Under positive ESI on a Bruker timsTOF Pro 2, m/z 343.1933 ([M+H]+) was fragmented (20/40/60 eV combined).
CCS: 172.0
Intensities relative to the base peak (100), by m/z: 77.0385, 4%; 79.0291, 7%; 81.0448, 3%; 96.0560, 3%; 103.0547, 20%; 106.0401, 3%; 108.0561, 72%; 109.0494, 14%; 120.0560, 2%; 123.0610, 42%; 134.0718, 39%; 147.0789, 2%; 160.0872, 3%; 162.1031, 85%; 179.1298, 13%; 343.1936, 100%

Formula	C19H23FN4O
Smiles	CC(CC(=O)NC1CCN(c2ncccn2)CC1)c1cccc(F)c1
